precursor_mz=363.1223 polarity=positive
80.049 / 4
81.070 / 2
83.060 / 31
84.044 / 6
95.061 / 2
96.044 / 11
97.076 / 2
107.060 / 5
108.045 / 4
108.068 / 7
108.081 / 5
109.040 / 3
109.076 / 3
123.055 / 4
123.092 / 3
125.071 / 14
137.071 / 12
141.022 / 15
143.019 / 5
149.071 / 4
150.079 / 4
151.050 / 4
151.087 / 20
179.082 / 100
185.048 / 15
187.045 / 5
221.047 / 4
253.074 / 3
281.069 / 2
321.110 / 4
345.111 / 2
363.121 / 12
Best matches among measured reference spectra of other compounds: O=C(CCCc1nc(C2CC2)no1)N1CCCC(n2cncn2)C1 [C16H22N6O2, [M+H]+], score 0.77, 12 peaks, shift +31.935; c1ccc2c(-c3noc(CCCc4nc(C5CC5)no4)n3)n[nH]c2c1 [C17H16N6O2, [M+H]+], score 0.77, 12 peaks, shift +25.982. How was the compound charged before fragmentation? [M+H]+. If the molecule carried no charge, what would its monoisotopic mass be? 362.1146. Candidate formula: C17H19ClN4O3. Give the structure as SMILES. CC(=O)Nc1ccc(NC(=O)CCCc2nc(C3CC3)no2)cc1Cl. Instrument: Bruker timsTOF Pro 2. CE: stepped 20/40/60 eV. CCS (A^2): 191.8.
